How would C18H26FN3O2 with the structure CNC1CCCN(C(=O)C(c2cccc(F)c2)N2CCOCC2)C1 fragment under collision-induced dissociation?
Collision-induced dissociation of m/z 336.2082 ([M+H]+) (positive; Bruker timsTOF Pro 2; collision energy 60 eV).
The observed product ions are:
mz_array: [77.0395,83.0300,84.0816,103.0551,109.0457,122.0407,123.0611,133.0454,135.0488,149.0638,150.0722,194.0984]
intensity_array: [9,4,10,74,50,4,60,6,30,3,23,100]
ion: [null,null,"C5H10N+",null,"C7H6F+","C7H5FN+",null,"C9H6F+","C8H6FN+","C9H8FN+","C9H9FN+","C11H13FNO+"]
